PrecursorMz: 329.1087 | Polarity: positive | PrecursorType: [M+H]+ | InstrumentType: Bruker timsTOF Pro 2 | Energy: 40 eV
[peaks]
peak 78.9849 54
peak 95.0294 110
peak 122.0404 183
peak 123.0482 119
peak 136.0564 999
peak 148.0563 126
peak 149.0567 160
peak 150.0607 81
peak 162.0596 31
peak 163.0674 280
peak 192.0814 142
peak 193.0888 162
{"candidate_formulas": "C13H17FN4O3S (+2.7 ppm), C10H16ClF3N6O (-3.7 ppm), C14H18FN2O4P (+7.9 ppm); 71 CHNOPSFCl formulas within 10 ppm", "formula": "C13H17FN4O3S", "fragments": "193.0888 C9H10FN4+; 95.0294 C6H4F+; 78.9849 CH3O2S+", "name": "N-[1-(4-fluorophenyl)-5-methyl-1H-1,2,3-triazol-4-yl]-2-methoxypropane-1-sulfonamide", "smiles": "COC(C)CS(=O)(=O)Nc1nnn(-c2ccc(F)cc2)c1C"}
